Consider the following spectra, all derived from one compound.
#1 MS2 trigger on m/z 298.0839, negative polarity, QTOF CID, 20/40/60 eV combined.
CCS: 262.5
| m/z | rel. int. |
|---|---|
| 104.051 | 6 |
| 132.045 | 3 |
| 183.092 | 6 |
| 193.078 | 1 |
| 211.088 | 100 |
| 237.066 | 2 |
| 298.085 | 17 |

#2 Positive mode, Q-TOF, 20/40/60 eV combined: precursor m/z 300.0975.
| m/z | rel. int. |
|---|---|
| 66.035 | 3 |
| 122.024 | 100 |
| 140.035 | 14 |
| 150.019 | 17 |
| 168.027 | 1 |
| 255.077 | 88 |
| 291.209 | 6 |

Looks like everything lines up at 299.0912 from 298.0839 as [M-H]-, 299.0902 from 300.0975 as [M+H]+ neutral.
What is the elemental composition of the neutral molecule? C15H13N3O4. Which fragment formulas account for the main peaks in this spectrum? from the [M+H]+ precursor, 255.077 C14H11N2O3+, 150.019 C7H4NO3+, 122.024 C6H4NO2+. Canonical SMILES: NC(=O)C(NC(=O)c1ccnc(C(=O)O)c1)c1ccccc1.
